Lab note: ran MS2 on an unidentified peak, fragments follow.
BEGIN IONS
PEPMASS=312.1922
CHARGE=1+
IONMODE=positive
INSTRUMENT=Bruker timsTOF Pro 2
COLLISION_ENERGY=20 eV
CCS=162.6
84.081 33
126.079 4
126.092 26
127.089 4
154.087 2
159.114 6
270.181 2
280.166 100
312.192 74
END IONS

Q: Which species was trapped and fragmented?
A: [M+H]+
Q: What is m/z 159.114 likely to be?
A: C7H15N2O2+
Q: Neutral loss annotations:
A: CH4O (methanol) to 280.166
Q: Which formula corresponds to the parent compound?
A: C15H25N3O4
Q: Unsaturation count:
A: 5
Q: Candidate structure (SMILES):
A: COCCN1CCN(C(=O)C2(C)CCN(C(C)=O)C2)CC1=O
